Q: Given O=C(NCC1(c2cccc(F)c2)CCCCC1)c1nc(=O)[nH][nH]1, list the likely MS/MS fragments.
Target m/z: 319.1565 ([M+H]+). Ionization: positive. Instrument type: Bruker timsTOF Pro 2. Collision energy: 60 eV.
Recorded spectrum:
strong (>30%): 109.045 112.015
medium (5-30%): 83.030 84.020 103.055 115.055
weak (<5%): 69.009 77.040 123.062 133.045 135.060
